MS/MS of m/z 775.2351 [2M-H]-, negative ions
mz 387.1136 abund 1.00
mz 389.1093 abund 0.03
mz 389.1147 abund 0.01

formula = C18H20N4O4S
precursor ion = C36H39N8O8S2-
instrument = Bruker timsTOF Pro 2
collision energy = 40 eV
ccs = 258.6
